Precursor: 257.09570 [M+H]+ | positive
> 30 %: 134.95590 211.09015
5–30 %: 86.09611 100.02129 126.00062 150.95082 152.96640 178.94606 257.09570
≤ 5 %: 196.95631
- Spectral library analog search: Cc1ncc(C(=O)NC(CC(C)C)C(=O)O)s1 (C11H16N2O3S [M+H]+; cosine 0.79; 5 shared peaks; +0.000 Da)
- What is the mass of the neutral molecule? 256.0882
- Formulas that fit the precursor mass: C11H16N2O3S (+1.0 ppm), C19H12O (-1.5 ppm), C11H14ClFN4 (-2.7 ppm), C9H18FO5P (+3.3 ppm), C6H11F3N6O2 (-4.4 ppm); 13 CHNOPSFCl formulas within 5 ppm
- Elemental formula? C11H16N2O3S
- Top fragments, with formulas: 211.09015 C10H15N2OS+; 126.00062 C5H4NOS+; 100.02129 C4H6NS+; 86.09611 C5H12N+
- What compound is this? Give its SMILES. Cc1ncsc1C(=O)NC(C(=O)O)C(C)(C)C
- MS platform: Orbitrap ID-X
- CE: NCE 30%
